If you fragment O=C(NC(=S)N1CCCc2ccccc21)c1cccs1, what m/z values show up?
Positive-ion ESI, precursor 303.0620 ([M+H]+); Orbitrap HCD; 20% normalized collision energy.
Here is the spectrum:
110.9897 : 27
134.0963 : 77
176.0528 : 100
209.0157 : 4
225.0099 : 6
303.0615 : 5
